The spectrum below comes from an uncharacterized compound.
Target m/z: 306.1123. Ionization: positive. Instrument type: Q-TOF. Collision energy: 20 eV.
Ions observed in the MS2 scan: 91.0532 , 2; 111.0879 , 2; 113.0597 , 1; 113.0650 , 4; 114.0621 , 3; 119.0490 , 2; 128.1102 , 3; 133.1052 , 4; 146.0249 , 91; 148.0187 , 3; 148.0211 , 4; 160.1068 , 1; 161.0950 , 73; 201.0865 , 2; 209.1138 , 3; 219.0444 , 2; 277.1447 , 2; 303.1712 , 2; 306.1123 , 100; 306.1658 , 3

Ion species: [M+Na]+. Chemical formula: C14H21NO3S. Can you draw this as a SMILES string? CCCS(=O)(=O)NC1CC(C)(C)Oc2ccccc21.
